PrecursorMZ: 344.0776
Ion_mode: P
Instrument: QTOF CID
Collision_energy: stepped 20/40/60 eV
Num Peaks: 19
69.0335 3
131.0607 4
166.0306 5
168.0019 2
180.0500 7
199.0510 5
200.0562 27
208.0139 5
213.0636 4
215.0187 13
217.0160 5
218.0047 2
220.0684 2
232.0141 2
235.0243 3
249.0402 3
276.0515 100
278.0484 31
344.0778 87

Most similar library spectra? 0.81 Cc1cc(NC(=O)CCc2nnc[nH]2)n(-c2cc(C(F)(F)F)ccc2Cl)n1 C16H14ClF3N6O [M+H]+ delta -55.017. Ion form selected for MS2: [M+H]+. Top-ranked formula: C15H13ClF3N3O. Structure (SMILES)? c1(C)cc(NC(=O)C2CC2)n(-c2cc(C(F)(F)F)ccc2Cl)n1.
